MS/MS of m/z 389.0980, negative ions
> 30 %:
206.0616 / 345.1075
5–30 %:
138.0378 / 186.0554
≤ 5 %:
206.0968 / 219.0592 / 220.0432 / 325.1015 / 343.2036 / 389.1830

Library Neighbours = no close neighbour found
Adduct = [M-H]-
Neutral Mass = 390.1050
Candidate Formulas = C13H27ClN2O5S2 (+0.7 ppm), C19H19FN2O4S (+0.8 ppm), C12H16F2N8O3S (+4.8 ppm); 82 CHNOPSFCl formulas within 5 ppm
Formula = C19H19FN2O4S
Precursor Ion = C19H18FN2O4S-
Smiles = O=C(CCC(=O)N1CCc2sccc2C1)NC(C(=O)O)c1ccccc1F
Instrument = Orbitrap ID-X
Collision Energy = NCE 15
